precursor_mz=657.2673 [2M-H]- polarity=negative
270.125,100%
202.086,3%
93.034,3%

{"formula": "C17H19N3O4", "smiles": "O=C(O)COc1ccc(C(=O)NC2CCCC2n2cccn2)cc1", "instrument": "Bruker timsTOF Pro 2", "collision_energy": "60 eV", "ccs": "244.0"}
